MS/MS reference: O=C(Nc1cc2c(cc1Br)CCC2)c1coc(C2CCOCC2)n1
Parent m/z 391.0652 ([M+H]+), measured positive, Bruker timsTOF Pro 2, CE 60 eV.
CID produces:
strong (>30%): 94.0664 [C6H8N+] 106.0661 [C7H8N+] 122.0611 [C7H8NO+] 134.0618 [C8H8NO+] 150.0560 [C8H8NO2+] 152.0719 [C8H10NO2+] 180.0664 [C9H10NO3+]
medium (5-30%): 79.0549
CCS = 187.6
